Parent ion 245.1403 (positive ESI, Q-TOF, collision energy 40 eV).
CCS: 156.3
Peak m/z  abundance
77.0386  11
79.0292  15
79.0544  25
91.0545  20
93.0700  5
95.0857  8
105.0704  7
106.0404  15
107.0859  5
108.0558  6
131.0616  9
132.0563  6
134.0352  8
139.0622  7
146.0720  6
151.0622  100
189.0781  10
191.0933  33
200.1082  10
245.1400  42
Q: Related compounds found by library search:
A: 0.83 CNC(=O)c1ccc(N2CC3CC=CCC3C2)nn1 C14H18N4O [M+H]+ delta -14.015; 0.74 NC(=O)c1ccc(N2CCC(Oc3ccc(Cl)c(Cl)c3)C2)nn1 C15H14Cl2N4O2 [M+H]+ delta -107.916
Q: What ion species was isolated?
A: [M+H]+
Q: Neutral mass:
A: 244.1324
Q: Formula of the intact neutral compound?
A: C13H16N4O
Q: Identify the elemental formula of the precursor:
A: C13H17N4O+
Q: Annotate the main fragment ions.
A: 191.0933 C9H11N4O+; 151.0622 C6H7N4O+; 79.0544 C6H7+
Q: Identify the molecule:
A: 6-(2,3,3a,4,7,7a-hexahydro-1H-isoindol-2-yl)pyridazine-3-carboxamide
Q: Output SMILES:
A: NC(=O)c1ccc(N2CC3CC=CCC3C2)nn1
